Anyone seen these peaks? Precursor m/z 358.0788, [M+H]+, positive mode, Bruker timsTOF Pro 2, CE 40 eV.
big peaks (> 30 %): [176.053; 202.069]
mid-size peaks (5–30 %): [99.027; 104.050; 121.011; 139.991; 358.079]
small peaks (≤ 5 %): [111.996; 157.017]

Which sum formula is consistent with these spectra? C18H16ClN3OS. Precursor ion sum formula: C18H17ClN3OS+. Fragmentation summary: 202.069 C12H12NS+, 176.053 C10H10NS+, 139.991 C6H3ClNO+. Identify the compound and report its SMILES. Cc1nc(-c2ccccc2)sc1C(C)NC(=O)c1ccncc1Cl.
